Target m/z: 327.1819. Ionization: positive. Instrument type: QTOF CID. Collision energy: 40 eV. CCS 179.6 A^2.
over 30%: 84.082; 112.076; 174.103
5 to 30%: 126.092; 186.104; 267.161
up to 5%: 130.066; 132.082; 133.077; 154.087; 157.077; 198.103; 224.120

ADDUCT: [M+H]+
FORMULA: C18H22N4O2
SMILES: CC(=O)N1CCCC(C(=O)Nc2cc(C)n(-c3ccccc3)n2)C1
